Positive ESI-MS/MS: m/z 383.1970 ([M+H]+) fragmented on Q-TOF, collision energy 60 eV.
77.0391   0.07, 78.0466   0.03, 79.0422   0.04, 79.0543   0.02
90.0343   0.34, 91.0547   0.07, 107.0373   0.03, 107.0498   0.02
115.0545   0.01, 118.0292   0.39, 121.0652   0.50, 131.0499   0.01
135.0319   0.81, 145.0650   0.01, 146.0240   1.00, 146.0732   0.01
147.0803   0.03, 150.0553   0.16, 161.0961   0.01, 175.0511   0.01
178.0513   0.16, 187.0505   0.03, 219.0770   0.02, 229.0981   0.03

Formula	C22H26N2O4
Fragments	146.0240 C8H4NO2+, 135.0319 C7H5NO2+, 121.0652 C8H9O+
Diagnostic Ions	121.0652 = methoxybenzyl; 91.0547 = benzyl/tropylium; 77.0391 = phenyl
Name	methyl N-(3-{4-[(4-methoxyphenyl)methyl]piperidine-1-carbonyl}phenyl)carbamate
Smiles	COC(=O)Nc1cccc(C(=O)N2CCC(Cc3ccc(OC)cc3)CC2)c1
